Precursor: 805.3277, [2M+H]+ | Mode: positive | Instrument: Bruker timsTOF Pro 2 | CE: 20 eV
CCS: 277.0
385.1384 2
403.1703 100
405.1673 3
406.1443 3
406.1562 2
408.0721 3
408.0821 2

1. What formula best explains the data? C21H26N2O4S
2. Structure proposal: C1CCC(C2COCCC2(C)O)N1C(=O)c1cnc(-c2ccc(OC)cc2)s1
